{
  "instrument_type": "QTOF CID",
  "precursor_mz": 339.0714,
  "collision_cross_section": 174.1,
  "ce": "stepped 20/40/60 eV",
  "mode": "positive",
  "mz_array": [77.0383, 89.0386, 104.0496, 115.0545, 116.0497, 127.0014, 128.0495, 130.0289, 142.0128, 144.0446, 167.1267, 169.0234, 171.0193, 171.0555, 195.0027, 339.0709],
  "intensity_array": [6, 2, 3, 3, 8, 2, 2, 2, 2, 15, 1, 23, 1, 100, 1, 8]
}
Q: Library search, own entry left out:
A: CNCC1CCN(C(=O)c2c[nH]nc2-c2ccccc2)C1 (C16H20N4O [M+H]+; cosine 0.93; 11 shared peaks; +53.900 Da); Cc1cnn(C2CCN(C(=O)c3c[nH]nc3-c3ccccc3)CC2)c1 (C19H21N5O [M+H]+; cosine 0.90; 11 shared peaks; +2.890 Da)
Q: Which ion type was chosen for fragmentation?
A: [M+H]+
Q: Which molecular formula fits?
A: C17H11FN4OS
Q: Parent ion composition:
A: C17H12FN4OS+
Q: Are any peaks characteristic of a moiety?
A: 77.0383 = phenyl
Q: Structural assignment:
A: O=C(Nc1nc2ccc(F)cc2s1)c1c[nH]nc1-c1ccccc1
